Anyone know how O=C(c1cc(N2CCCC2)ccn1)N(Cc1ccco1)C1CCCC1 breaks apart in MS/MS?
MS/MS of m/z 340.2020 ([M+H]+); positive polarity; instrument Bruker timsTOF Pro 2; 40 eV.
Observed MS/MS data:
81.0343 <1000> "C5H5O+"
147.0923 <62> "C9H11N2+"
258.1608 <61> "C15H20N3O+"
